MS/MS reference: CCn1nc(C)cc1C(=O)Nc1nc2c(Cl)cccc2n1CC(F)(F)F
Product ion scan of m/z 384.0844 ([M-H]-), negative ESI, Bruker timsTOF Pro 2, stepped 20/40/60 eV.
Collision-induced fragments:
Strong [above 30% of base peak]:
344.073 / 298.087 / 208.009
Medium [5-30%]:
270.056 / 364.079 / 296.036 / 384.085 / 240.033 / 294.020 / 324.066
Weak [below 5%]:
269.043 / 176.003 / 281.027 / 295.032 / 308.035 / 243.045 / 227.019 / 172.032 / 297.047 / 268.033
